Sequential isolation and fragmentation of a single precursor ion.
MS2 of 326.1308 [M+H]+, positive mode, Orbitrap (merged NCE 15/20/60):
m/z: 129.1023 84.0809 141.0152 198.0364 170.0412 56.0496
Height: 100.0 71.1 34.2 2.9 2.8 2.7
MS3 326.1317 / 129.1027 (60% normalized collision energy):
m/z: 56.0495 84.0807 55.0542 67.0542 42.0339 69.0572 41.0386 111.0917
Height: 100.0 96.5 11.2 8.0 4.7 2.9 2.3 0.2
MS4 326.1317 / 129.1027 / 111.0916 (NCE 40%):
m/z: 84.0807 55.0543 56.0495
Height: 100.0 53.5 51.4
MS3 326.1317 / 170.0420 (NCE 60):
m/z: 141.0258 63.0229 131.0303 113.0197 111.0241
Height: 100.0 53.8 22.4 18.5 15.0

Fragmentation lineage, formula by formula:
C15H18F2N3O3+, minus C9H5F2NO2 gives C6H13N2O+, minus H2O gives C6H11N2+
C15H18F2N3O3+, minus C7H12N2O2 gives C8H6F2NO+
Q: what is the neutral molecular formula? C15H17F2N3O3
What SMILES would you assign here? O=C(CNC(=O)c1ccc(F)c(F)c1)NC1CCCCNC1=O
